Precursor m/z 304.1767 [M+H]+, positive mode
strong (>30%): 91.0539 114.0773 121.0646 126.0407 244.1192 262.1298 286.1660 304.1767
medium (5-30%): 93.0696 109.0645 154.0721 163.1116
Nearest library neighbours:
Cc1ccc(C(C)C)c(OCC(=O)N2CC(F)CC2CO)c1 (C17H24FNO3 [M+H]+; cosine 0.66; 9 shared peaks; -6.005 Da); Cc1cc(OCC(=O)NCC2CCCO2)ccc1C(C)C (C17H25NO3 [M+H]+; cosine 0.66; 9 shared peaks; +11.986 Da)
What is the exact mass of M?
303.1695
Formula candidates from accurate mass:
C15H21N5O2 (-0.3 ppm), C15H29NOS2 (+1.2 ppm), C7H23ClFN9O (-1.3 ppm), C10H21F4N5O (+4.0 ppm), C14H25NO6 (+4.1 ppm); 9 CHNOPSFCl formulas within 5 ppm
Give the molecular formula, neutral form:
C15H21N5O2
Precursor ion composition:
C15H22N5O2+
Peak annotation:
286.1660 C15H20N5O+; 262.1298 C12H16N5O2+; 114.0773 C3H8N5+
Motif-indicating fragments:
91.0539 = benzyl/tropylium
Compound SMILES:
CCn1nnc(NC(=O)COc2cc(C)ccc2C(C)C)n1
Instrument:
Orbitrap ID-X
Which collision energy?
NCE 15/20/60 merged
